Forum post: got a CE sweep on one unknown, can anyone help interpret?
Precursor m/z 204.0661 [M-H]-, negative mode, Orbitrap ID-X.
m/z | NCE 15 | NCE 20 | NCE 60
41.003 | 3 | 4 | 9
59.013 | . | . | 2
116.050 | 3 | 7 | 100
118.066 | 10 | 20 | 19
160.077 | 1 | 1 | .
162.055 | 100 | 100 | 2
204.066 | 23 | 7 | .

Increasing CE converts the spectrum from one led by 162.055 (C9H8NO2-) to one led by 116.050 (C8H6N-).
FRAGMENTS	162.055 C9H8NO2-; 118.066 C8H8N-; 116.050 C8H6N-
FORMULA	C11H11NO3
SMILES	c1ccc2c(c1)N(C(C)=O)C(C(=O)O)C2
